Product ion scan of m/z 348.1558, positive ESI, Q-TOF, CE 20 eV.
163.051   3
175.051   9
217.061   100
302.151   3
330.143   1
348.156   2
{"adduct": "[M+H]+", "neutral_mass": "347.1481", "candidate_formulas": "C17H21N3O5 (+1.2 ppm), C15H18FN7O2 (-6.0 ppm), C17H24ClF2NO2 (+6.2 ppm); 61 CHNOPSFCl formulas within 10 ppm", "formula": "C17H21N3O5", "precursor_ion": "C17H22N3O5+", "groups": "carboxylic acid; amide; benzene ring; pyrimidine", "smiles": "CCCCC(NC(=O)CCn1c(=O)[nH]c(=O)c2ccccc21)C(=O)O"}
